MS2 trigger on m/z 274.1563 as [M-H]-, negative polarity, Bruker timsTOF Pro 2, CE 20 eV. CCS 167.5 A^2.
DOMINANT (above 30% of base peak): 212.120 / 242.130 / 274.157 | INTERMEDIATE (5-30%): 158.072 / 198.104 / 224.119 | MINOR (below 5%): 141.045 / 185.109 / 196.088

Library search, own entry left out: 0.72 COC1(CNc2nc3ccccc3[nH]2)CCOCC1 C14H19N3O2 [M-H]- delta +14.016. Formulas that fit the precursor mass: C15H21N3O2 (+0.7 ppm), C8H21N9S (-1.8 ppm), C12H22FN3O3 (-3.4 ppm); 9 CHNOPSFCl formulas within 10 ppm. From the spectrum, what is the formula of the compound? C15H21N3O2. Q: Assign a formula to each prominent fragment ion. 242.130 C14H16N3O-; 212.120 C13H14N3-; 158.072 C9H8N3-. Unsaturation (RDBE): 7. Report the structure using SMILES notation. COCC(C)(CCO)Nc1ncnc2c(C)cccc12. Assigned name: 4-methoxy-3-methyl-3-[(8-methylquinazolin-4-yl)amino]butan-1-ol.
